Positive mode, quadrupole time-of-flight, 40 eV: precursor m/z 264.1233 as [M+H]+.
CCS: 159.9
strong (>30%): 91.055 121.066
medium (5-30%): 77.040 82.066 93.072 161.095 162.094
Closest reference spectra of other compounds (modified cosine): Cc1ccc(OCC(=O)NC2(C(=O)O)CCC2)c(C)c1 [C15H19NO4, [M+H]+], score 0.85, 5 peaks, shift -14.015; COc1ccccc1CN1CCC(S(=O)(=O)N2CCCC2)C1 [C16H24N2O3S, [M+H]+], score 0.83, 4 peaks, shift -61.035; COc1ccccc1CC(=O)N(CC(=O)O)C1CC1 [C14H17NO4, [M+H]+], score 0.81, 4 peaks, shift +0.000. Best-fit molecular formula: C14H17NO4. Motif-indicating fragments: 77.040 = phenyl. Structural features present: carboxylic acid; amide; benzene ring. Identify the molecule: 1-[2-(2-methylphenoxy)acetamido]cyclobutane-1-carboxylic acid. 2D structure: Cc1ccccc1OCC(=O)NC1(C(=O)O)CCC1.
